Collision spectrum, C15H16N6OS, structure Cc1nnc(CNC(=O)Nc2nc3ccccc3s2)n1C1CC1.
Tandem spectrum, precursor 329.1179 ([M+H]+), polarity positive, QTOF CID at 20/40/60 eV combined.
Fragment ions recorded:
30-100%: [179.094 [C8H11N4O+]]
5-30%: [96.056 [C4H6N3+] / 136.087 [C7H10N3+] / 151.033 [C7H7N2S+] / 153.114 [C7H13N4+] / 177.013 [C8H5N2OS+]]
0-5%: [68.050 / 124.088 [C6H10N3+] / 150.001]
CCS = 178.9
